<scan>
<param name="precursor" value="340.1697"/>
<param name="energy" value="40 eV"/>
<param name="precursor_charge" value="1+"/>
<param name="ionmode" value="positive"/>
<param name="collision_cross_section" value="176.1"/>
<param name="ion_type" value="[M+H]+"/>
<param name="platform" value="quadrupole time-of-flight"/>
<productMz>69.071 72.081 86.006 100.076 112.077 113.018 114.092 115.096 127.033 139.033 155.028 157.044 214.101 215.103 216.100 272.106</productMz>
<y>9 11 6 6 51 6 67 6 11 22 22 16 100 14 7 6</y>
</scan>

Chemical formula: C16H25N3O3S. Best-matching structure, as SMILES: CN1CCOC(CN(C(=O)COC2CCCC2)c2nccs2)C1.
